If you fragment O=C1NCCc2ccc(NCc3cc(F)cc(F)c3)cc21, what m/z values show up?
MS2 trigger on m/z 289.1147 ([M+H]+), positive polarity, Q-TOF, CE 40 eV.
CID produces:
mz = np.array([105.0579,106.0655,118.0661,119.0734,127.0360,133.0527,162.0793,244.0939,246.1095])
relInt = np.array([7,4,4,30,100,6,5,3,20])
label = ["C7H7N+","C7H8N+","","C8H9N+","C7H5F2+","C8H7NO+","C9H10N2O+","C15H12F2N+","C15H14F2N+"]
CCS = 166.9
